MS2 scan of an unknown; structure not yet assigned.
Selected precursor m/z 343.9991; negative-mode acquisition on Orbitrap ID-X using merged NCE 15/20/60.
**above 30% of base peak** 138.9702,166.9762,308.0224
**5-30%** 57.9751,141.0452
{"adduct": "[M+Cl]-", "neutral_losses": "ClH (hydrogen chloride) to 308.0224", "formula": "C12H6F3N5S", "rdbe": "11", "groups": "benzene ring; indole; trifluoromethyl", "smiles": "C(F)(F)(F)c1nnc2sc(-c3c[nH]c4ccccc34)nn12"}
